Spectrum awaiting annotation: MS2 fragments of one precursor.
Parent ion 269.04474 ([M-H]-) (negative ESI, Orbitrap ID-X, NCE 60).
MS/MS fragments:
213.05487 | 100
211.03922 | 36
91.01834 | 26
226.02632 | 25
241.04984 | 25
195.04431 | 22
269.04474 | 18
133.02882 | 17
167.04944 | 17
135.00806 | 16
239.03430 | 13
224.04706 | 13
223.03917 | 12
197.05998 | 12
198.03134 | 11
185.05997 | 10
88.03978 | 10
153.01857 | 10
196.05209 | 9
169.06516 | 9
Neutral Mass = 270.0528
Precursor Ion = C15H9O5-
Fragments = 241.04984 C14H9O4-; 133.02882 C8H5O2-; 91.01834 C6H3O-
Neutral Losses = CO (carbon monoxide) to 241.04984
Formula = C15H10O5
Rdbe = 11
Class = Phenylpropanoids and polyketides / Isoflavonoids
Np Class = Shikimates and Phenylpropanoids > Isoflavonoids
Groups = phenol, benzene ring
Smiles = c12cc(O)ccc1c(=O)c(-c1ccc(O)c(O)c1)co2
Name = 3',4',7-Trihydroxyisoflavone
